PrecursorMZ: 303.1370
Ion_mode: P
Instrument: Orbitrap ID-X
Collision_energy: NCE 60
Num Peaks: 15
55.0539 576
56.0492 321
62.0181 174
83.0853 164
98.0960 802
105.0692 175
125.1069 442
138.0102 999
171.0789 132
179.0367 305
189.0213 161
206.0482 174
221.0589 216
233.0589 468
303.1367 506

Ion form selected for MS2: [M+H]+. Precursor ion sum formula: C21H19O2+. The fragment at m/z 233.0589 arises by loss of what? C5H10. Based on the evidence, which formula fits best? C21H18O2. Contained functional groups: ketone, benzene ring. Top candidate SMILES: O=C(c1ccccc1)C1C2C=CC(C2)C1C(=O)c1ccccc1.
